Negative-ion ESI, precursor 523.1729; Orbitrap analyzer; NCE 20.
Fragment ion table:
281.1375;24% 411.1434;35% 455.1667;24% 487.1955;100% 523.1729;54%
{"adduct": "[M+Cl]-", "candidate_formulas": "C14H33ClN10O5S (-2.0 ppm), C20H37ClO11 (+2.2 ppm), C26H32O9 (-2.3 ppm), C20H36ClF2N2O5P (+3.4 ppm); 138 CHNOPSFCl formulas within 5 ppm", "formula": "C26H32O9", "class": "Steroid lactones", "smiles": "C=C1CC2C3(C)C(=C(O)C(=O)C2(C)C2(C(=O)OC)C(=O)C(C)OC(=O)C12C)C(C)(C)C(=O)CC3O"}
